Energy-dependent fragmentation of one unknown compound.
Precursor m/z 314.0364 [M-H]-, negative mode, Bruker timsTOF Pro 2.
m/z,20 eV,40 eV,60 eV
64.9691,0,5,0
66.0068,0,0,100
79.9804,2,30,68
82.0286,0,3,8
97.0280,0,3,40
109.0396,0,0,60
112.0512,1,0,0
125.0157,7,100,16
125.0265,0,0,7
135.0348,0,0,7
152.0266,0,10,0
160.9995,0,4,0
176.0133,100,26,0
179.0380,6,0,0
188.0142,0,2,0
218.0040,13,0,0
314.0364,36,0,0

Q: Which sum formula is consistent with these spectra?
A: C12H14ClN3O3S
Q: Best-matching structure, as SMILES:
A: Cc1onc(N)c1S(=O)(=O)NCCc1cccc(Cl)c1
Q: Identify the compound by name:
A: 3-amino-N-[2-(3-chlorophenyl)ethyl]-5-methyl-1,2-oxazole-4-sulfonamide
